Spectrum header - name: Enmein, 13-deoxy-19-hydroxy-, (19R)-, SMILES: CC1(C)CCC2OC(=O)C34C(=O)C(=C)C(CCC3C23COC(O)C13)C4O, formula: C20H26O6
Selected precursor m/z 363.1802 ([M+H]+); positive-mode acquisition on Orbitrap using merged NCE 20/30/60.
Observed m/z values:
strong (>30%): 281.1538 299.1644 363.1803
medium (5-30%): 81.0694 93.0695 95.0851 103.0538 105.0694 151.0386 177.0546 253.1586 345.1703
